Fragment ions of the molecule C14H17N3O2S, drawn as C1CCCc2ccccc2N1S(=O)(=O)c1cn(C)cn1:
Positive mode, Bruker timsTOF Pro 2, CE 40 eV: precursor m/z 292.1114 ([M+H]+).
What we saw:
118.0654(25) 119.0730(24) 132.0811(56) 146.0969(40) 147.1045(100).
Ion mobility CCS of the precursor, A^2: 165.3
